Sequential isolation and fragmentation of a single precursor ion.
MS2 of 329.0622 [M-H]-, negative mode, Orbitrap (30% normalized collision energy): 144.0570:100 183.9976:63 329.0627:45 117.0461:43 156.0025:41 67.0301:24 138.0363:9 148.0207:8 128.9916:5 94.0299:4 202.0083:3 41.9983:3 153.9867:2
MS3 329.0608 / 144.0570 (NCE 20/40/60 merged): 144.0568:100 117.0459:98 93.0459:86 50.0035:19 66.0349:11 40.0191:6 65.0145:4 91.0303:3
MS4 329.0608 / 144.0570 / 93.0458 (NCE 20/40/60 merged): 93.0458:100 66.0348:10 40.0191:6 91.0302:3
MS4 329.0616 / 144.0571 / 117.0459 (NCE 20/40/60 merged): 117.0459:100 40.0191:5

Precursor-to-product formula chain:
C16H11ClFN4O-, minus C8H5ClFNO gives C8H6N3-, minus C3HN gives C5H5N2-
C16H11ClFN4O-, minus C8H5ClFNO gives C8H6N3-, minus CHN gives C7H5N2-
FORMULA: C16H12ClFN4O
SMILES: O=C(NCc1ccc(F)c(Cl)c1)c1ccc(-n2cccn2)nc1
